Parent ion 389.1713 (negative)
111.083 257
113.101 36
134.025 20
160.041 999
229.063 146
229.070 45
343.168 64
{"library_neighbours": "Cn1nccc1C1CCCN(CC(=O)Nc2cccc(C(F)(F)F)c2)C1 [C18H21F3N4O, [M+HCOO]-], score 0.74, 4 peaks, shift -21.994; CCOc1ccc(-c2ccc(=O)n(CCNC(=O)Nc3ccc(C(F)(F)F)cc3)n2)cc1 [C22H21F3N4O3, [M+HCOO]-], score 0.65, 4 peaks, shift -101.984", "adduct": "[M+HCOO]-", "candidate_formulas": "C19H24N2O4 (-1.5 ppm), C10H26FN6O4P (-1.8 ppm), C19H27ClF2O (+3.6 ppm), C12H24ClF3N6 (+8.1 ppm), C14H30FO6P (-9.6 ppm); 51 CHNOPSFCl formulas within 10 ppm", "formula": "C19H24N2O4", "fragments": "229.063 C12H9N2O3-; 160.041 C9H6NO2-; 111.083 C7H11O-", "smiles": "CC1CCCCC1OCCNC(=O)c1ccc2c(c1)C(=O)N(C)C2=O", "name": "2-methyl-N-{2-[(2-methylcyclohexyl)oxy]ethyl}-1,3-dioxo-2,3-dihydro-1H-isoindole-5-carboxamide", "instrument": "Bruker timsTOF Pro 2", "collision_energy": "40 eV", "ccs": "198.2"}
